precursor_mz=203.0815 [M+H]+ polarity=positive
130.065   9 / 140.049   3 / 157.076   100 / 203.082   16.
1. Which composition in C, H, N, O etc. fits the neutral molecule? C11H10N2O2
2. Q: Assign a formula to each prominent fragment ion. 157.076 C10H9N2+
3. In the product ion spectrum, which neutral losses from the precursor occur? CH2O2 (formic acid (or H2O + CO)) to 157.076
4. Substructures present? carboxylic acid; benzene ring; pyrazole
5. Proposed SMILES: OC(=O)Cc1cn[nH]c1-c1ccccc1
6. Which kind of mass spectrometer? Orbitrap ID-X
7. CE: 30% (normalized)
